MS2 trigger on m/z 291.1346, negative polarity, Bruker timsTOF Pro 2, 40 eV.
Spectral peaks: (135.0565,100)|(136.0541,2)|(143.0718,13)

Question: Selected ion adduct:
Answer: [M-H]-
Question: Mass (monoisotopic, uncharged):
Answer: 292.1423
Question: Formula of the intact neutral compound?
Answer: C15H20N2O4
Question: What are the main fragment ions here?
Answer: 143.0718 C7H11O3-, 135.0565 C7H7N2O-
Question: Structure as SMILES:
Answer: Cc1ccc(C(=O)NCC(C(=O)O)C2CCOCC2)cn1
